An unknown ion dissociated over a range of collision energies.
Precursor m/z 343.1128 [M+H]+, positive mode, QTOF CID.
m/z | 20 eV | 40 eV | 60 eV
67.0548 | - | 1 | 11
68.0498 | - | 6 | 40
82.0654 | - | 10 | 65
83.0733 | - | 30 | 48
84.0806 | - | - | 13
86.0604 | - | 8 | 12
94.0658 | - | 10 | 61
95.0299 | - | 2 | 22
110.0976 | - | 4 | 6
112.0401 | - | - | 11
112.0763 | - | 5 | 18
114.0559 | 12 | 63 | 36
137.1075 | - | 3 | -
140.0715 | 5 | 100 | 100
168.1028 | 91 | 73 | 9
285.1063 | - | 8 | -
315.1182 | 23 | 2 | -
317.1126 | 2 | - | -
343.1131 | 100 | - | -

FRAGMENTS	315.1182 C14H20FN2O3S+; 114.0559 C5H8NO2+; 112.0763 C6H10NO+; 95.0299 C6H4F+; 86.0604 C4H8NO+; 84.0806 C5H10N+; 83.0733 C5H9N+; 82.0654 C5H8N+
FORMULA	C15H19FN2O4S
NAME	3-fluoro-N-[1-(2-oxooxolan-3-yl)piperidin-3-yl]benzene-1-sulfonamide
SMILES	O=C1OCCC1N1CCCC(NS(=O)(=O)c2cccc(F)c2)C1
